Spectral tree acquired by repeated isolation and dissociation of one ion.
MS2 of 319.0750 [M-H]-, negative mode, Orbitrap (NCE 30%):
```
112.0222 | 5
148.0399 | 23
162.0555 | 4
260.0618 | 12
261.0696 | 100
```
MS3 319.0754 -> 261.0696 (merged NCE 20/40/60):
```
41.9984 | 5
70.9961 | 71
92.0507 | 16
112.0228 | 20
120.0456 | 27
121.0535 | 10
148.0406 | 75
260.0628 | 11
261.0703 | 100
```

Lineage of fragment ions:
C15H15N2O4S- -(C2H2O2)-> C13H13N2O2S-
FORMULA: C15H16N2O4S
SMILES: Cc1nc(C)c(C(=O)Nc2ccc(OCC(=O)O)cc2C)s1
